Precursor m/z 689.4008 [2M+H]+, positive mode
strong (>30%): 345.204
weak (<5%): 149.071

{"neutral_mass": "344.1961", "formula": "C17H24N6O2", "fragments": "345.204 C17H25N6O2+, 149.071 C8H9N2O+", "smiles": "CN(C)c1ccncc1C(=O)NCC1CC(c2nncn2C)CC1O", "instrument": "Bruker timsTOF Pro 2", "collision_energy": "40 eV", "ccs": "247.8"}
